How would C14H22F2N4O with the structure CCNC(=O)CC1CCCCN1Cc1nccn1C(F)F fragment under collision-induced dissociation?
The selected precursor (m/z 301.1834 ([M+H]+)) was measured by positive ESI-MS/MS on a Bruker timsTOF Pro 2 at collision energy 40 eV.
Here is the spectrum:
84.0816 12
96.0813 100
110.0970 11
112.1126 21
131.0421 52
138.0919 26
183.1500 57
214.1158 23
CCS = 166.2
